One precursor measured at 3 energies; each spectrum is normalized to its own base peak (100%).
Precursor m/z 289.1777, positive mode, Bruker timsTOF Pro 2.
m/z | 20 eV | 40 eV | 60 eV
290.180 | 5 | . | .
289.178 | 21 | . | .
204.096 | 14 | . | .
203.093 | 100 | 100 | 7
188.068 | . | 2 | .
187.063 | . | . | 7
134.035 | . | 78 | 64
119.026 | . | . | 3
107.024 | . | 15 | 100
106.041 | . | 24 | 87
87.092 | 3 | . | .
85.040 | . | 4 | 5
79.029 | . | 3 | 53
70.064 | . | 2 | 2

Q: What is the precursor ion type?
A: [M+H]+
Q: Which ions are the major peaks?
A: 203.093 C10H11N4O+, 79.029 C4H3N2+
Q: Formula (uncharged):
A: C14H20N6O
Q: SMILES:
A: CC(C)c1nnc2ccc(NC(=O)N3CCC(N)C3)cn12
